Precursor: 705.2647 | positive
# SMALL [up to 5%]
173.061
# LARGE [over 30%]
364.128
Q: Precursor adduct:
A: [2M+Na]+
Q: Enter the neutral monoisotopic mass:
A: 341.1376
Q: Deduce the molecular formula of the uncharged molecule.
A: C18H19N3O4
Q: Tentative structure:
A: CCc1ccc2occ(C(=O)N3CCOCC3c3noc(C)n3)c2c1
Q: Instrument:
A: Bruker timsTOF Pro 2
Q: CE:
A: 20/40/60 eV combined
Q: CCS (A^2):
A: 258.0
